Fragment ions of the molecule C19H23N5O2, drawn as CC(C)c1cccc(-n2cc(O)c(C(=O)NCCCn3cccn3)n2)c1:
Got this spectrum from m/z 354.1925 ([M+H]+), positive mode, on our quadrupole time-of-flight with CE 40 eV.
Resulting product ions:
109.0761 = 18 = C6H9N2+; 228.1135 = 11 = C13H14N3O+; 229.0976 = 100 = C13H13N2O2+; 286.1554 = 14 = C16H20N3O2+
